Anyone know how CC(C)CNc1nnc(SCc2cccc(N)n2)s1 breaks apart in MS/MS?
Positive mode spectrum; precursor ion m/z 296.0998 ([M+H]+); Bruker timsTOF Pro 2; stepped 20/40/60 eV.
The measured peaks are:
+++ > 30 %: 139.0331 [C6H7N2S+] 296.1005 [C12H18N5S2+] | ++ 5–30 %: 80.0503 [C5H6N+] 91.0421 [C6H5N+] 95.0609 [C5H7N2+] 102.0125 [C2H4N3S+] 107.0610 [C6H7N2+] 108.0686 [C6H8N2+] 122.0064 [C6H4NS+] 158.0753 [C6H12N3S+] 262.1127 263.1203 | + ≤ 5 %: 78.0346 [C5H4N+] 93.0452 [C5H5N2+] 137.0173 [C6H5N2S+]
